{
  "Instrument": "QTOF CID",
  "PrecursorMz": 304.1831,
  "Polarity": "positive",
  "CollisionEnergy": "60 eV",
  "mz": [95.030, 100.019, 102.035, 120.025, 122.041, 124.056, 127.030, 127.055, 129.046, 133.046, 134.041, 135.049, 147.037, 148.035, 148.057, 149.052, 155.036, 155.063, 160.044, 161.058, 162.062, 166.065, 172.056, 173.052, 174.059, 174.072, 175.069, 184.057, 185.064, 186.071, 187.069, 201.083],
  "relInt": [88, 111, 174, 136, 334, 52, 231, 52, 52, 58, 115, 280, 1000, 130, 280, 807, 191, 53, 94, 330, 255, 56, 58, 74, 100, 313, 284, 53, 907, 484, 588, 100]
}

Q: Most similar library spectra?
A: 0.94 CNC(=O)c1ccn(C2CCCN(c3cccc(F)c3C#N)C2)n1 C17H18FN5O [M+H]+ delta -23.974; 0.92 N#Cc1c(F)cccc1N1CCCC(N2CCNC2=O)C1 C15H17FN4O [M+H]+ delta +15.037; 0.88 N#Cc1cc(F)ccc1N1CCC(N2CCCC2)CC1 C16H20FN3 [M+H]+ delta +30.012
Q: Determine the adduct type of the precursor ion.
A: [M+H]+
Q: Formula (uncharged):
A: C17H22FN3O
Q: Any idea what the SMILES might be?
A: CC1CN(C2CCN(c3cccc(F)c3C#N)CC2)CCO1
